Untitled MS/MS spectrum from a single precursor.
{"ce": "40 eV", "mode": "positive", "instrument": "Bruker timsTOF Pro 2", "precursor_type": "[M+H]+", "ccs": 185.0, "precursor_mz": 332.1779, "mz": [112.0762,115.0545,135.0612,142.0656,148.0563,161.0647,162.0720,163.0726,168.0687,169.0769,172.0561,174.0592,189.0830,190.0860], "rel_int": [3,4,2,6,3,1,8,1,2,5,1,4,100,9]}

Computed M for [M+H]+: 332.1779 - 1.0073 = 331.1706
At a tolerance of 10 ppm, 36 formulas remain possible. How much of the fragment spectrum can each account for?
C9H24F2N7O2P +2.7 ppm, 88%
C18H22FN3O2 +3.1 ppm, 92%
C8H20F3N9O2 +4.3 ppm, 83%
C13H25N5O3S +8.5 ppm, 72%
On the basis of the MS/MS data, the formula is C18H22FN3O2 (+3.1 ppm; 9 rings and double bonds).
Fragment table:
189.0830 C11H10FN2+, loss of C7H13NO2
174.0592 C10H7FN2+, loss of C8H16NO2
162.0720 C10H9FN+, loss of C8H14N2O2
148.0563 C9H7FN+, loss of C9H16N2O2
Q: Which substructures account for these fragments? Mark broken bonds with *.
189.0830 *C(C)c1ccc(-n2cccn2)c(F)c1
174.0592 *C(*)c1ccc(-n2cccn2)c(F)c1
The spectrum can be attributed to N-[(1R)-1-[3-fluoro-4-(1H-pyrazol-1-yl)phenyl]ethyl]-2-[1-(methoxymethyl)cyclopropyl]acetamide, C18H22FN3O2, O(C)CC1(CC(=O)NC(C)c2ccc(-n3cccn3)c(F)c2)CC1.
